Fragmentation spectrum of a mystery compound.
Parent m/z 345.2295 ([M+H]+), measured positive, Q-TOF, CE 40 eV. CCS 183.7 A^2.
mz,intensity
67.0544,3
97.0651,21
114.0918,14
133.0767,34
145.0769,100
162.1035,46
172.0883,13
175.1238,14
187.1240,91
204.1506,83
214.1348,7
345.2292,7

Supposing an [M+H]+ ion, M works out to 345.2295 - 1.0073 = 344.2222 Da.
22 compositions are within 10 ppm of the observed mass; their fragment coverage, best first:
C19H28N4O2 +2.9 ppm, 100%
C10H30FN8O2P +2.6 ppm, 76%
C24H28N2 -8.8 ppm, 57%
C12H25FN10O +7.4 ppm, 52%
Top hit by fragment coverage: C19H28N4O2 [+2.9 ppm, RDBE 8]
Subformula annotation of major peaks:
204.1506 C12H18N3+, loss of C7H11NO2
187.1240 C12H15N2+, loss of C7H14N2O2
175.1238 C11H15N2+, loss of C8H14N2O2
162.1035 C9H12N3+, loss of C10H17NO2
145.0769 C9H9N2+, loss of C10H20N2O2
133.0767 C8H9N2+, loss of C11H20N2O2
97.0651 C6H9O+, loss of C13H20N4O
The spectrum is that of 2-amino-2-(oxan-4-yl)-N-{2-[1-(propan-2-yl)-1H-1,3-benzodiazol-2-yl]ethyl}acetamide, C19H28N4O2, SMILES CC(C)n1c(CCNC(=O)C(N)C2CCOCC2)nc2ccccc21.
